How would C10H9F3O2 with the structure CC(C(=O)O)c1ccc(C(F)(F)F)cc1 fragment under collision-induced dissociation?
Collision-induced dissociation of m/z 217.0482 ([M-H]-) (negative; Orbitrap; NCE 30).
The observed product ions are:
m/z 173.058 [31%] [C9H8F3-] / 153.051 [80%] [C9H7F2-] / 145.027 [100%] [C7H4F3-].
